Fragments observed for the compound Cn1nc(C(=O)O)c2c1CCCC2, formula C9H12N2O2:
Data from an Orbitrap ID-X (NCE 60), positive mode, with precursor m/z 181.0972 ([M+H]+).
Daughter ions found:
Mass,Intensity,assignment
42.0338,55,
65.0385,11,
66.0337,22,
67.0541,82,
68.0494,38,
79.0541,13,
80.0493,9,
93.0447,16,C5H5N2+
93.0572,11,C6H7N+
94.0650,31,
95.0491,20,
95.0603,7,C5H7N2+
135.0554,41,C7H7N2O+
135.0917,7,C8H11N2+
163.0867,100,C9H11N2O+
181.0973,59,C9H13N2O2+
